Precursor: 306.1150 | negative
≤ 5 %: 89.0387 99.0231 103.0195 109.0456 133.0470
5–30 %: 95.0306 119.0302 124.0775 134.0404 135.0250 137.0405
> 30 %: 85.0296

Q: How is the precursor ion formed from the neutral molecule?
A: [M-H]-
Q: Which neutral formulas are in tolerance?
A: C16H18FNO4 (+0.9 ppm), C12H23ClN3O2P (+2.1 ppm), C9H15F6N5 (-2.9 ppm), C9H15F2N7O3 (+6.0 ppm); 35 CHNOPSFCl formulas within 10 ppm
Q: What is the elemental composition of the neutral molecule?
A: C16H18FNO4
Q: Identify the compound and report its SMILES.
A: CC1CN(C(=O)C2CC2C(=O)O)CC(c2ccc(F)cc2)O1
Q: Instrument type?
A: Bruker timsTOF Pro 2
Q: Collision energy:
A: 60 eV
Q: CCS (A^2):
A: 180.0
